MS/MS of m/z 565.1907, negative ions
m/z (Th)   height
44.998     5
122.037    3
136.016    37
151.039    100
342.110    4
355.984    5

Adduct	[M+HCOO]-
Formula	C26H32O11
Class	Lignan glycosides
Np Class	Shikimates and Phenylpropanoids; Lignans
Smiles	COc1cc(C2OCC3C(c4ccc(OC5OC(CO)C(O)C(O)C5O)c(OC)c4)OCC23)ccc1O
Name	Epipinoresinol-4'-O-|A-D-glucoside
Reported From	Cistanche tubulosa, Cistanche phelypaea, Balanophora japonica, Valeriana officinalis and others
Instrument	Orbitrap ID-X
Collision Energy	60% (normalized)
